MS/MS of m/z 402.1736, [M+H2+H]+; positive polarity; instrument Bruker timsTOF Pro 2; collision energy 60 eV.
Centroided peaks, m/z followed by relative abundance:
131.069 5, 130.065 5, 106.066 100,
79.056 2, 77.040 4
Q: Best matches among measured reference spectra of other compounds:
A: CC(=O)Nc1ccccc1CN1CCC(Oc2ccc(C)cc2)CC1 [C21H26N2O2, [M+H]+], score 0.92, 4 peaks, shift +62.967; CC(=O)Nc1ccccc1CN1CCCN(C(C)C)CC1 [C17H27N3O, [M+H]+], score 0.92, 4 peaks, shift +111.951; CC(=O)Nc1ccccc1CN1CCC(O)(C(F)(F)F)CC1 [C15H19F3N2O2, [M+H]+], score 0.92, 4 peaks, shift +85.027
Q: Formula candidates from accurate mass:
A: C22H25NO4S (+0.6 ppm), C14H30ClN5O2S2 (-5.7 ppm), C25H21NO4 (+9.1 ppm); 114 CHNOPSFCl formulas within 10 ppm
Q: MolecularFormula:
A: C22H25NO4S
Q: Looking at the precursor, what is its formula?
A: C22H28NO4S+
Q: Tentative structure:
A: CC1(C)Cc2cccc(S(=O)(=O)N3CC4(CCOCC4)c4ccccc43)c2O1
